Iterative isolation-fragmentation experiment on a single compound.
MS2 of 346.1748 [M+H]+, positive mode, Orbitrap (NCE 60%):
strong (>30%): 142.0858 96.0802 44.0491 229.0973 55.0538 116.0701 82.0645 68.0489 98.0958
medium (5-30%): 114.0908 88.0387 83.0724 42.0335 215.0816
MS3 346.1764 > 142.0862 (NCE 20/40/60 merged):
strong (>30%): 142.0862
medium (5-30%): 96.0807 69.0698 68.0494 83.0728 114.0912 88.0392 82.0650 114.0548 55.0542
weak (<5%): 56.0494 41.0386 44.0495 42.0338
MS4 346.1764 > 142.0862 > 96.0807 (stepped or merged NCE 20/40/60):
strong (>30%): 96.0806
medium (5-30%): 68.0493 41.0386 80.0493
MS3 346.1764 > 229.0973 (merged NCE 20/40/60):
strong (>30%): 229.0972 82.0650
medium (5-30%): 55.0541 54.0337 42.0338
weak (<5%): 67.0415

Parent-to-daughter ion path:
C18H24N3O4+ -(C11H12N2O2)-> C7H12NO2+ -(CH2O2)-> C6H10N+
C18H24N3O4+ -(C5H11NO2)-> C13H13N2O2+
Formula: C18H23N3O4
Smiles: C1CN(CC(=O)OCC)CCC1N1CC(=O)N(c2ccccc2)C1=O
Name: ethyl 2-(4-(2,4-dioxo-3-phenylimidazolidin-1-yl)piperidin-1-yl)acetate
